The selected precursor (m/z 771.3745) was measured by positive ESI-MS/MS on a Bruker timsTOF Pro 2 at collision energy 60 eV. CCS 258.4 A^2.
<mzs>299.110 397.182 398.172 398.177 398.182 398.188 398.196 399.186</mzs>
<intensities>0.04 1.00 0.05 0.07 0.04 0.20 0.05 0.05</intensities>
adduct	[2M+Na]+
formula	C17H25F3N4O2
precursor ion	C34H50F6N8NaO4+
smiles	CCCC(=O)NC1CCC(N(C)C(=O)c2cnn(C)c2C(F)(F)F)CC1
